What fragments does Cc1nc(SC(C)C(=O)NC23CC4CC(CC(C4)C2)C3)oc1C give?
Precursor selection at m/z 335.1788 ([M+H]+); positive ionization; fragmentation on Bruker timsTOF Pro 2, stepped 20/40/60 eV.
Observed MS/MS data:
m/z,int
135.117,100
335.179,31
93.070,12
107.086,9
79.054,9
184.043,5
77.038,4
91.054,3
Collision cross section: 185.3
